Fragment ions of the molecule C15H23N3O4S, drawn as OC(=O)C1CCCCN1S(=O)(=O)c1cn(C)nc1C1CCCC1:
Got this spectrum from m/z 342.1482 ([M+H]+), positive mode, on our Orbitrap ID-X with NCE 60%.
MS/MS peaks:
big peaks, > 30 %	84.081 [C5H10N+] / 109.076 [C6H9N2+] / 145.007 [C4H5N2O2S+]
mid-size peaks, 5–30 %	55.018 [C3H3O+] / 56.049 [C3H6N+] / 82.065 [C5H8N+] / 83.060 [C4H7N2+] / 120.068 [C7H8N2+] / 133.076 [C8H9N2+] / 136.022 / 141.048 [C6H9N2S+] / 148.021 / 151.032 [C7H7N2S+] / 153.048 [C7H9N2S+] / 164.038 [C5H10NO3S+] / 177.048 [C9H9N2S+]
